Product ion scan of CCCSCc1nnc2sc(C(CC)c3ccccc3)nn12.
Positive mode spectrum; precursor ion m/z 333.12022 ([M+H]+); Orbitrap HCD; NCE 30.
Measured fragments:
83.99015 78
91.05413 12 C7H7+
119.08540 11 C9H11+
147.09148 2
232.09053 5
257.08554 100 C13H13N4S+
258.09354 3 C13H14N4S+
333.12006 27 C16H21N4S2+
